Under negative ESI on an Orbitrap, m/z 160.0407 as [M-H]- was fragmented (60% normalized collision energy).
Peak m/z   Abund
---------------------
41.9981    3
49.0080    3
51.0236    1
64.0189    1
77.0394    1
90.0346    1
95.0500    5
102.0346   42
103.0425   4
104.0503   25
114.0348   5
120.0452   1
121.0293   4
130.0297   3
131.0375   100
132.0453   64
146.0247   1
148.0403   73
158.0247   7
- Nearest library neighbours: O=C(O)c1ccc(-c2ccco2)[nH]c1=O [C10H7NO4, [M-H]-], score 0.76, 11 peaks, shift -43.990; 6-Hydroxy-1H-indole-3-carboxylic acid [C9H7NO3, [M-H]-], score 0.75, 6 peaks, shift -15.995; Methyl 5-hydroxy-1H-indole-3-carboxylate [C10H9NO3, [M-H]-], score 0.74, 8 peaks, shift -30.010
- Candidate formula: C9H7NO2
- Which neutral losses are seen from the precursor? CO (carbon monoxide) to 132.0453, CH2O (formaldehyde) to 130.0297
- Predicted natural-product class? Alkaloids / Tryptophan alkaloids / Simple indole alkaloids
- Any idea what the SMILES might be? O=Cc1c[nH]c2cccc(O)c12
- What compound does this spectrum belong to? 4-hydroxy-1H-indole-3-carbaldehyde
- Occurs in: Arabidopsis thaliana
